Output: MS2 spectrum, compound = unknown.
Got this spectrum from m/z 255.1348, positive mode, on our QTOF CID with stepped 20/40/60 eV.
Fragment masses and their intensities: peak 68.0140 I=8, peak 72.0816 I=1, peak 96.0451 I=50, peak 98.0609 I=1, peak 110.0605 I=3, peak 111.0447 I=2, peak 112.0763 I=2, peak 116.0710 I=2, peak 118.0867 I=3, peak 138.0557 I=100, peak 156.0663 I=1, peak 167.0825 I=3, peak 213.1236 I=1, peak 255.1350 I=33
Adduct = [M+H]+
Formula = C12H18N2O4
Smiles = CCCN(CC(=O)O)C(=O)c1c(CC)noc1C
Name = 2-[1-(3-ethyl-5-methyl-1,2-oxazol-4-yl)-N-propylformamido]acetic acid
